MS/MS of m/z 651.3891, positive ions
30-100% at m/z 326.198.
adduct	[2M+H]+
formula	C18H23N5O
precursor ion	C36H47N10O2+
instrument	Bruker timsTOF Pro 2
collision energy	20 eV
ccs	254.5
